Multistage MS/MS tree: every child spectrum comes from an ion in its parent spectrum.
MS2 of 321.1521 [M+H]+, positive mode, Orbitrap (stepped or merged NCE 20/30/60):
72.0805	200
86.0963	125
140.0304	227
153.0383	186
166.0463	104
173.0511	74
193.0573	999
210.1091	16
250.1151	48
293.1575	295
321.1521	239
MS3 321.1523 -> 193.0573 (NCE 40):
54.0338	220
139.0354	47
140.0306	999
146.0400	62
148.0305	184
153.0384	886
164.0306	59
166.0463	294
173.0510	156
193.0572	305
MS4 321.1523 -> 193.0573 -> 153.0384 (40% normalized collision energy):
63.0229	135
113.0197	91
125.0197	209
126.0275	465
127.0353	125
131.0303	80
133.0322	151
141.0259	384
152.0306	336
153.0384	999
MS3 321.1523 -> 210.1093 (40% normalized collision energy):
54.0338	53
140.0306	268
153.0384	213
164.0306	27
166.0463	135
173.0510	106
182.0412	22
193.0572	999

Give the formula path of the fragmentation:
C16H19F2N4O+ -(C6H12N2O)-> C10H7F2N2+ -(C2H2N)-> C8H5F2N+
Formula: C16H18F2N4O
Smiles: CC1CN(Cc2ccn(-c3c(F)cccc3F)n2)CC(=O)N1C
